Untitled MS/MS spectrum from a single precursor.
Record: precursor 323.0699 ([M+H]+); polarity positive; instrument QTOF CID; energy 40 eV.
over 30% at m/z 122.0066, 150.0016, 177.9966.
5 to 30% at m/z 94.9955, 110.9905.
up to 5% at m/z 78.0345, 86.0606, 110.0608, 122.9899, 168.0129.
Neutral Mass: 322.0623
Precursor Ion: C14H15N2O5S+
Fragments: 177.9966 C8H4NO2S+, 150.0016 C7H4NOS+, 122.0066 C6H4NS+
Formula: C14H14N2O5S
Rdbe: 9
Groups: carboxylic acid, amide, morpholine, thiophene
Smiles: O=C(O)CC1CN(C(=O)c2ncoc2-c2cccs2)CCO1
